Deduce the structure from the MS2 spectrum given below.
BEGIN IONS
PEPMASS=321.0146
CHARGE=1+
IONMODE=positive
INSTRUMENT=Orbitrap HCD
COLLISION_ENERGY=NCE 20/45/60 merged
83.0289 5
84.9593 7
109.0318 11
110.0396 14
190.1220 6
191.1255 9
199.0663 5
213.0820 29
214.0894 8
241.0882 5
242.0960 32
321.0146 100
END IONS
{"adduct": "[M+H]+", "formula": "C13H10BrFN4", "groups": "aniline nitrogen, benzene ring, aryl fluoride, aryl bromide", "smiles": "Cc1cc2nn(-c3ccc(F)cc3)nc2c(Br)c1N"}
